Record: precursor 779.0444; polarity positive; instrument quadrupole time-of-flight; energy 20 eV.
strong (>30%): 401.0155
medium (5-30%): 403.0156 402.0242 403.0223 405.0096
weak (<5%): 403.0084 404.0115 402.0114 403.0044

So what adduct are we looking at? [2M+Na]+
MolecularFormula: C17H15ClN2O2S2
PRECURSOR_FORMULA: C34H30Cl2N4NaO4S4+
Can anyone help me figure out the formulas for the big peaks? 401.0155 C17H15ClN2NaO2S2+
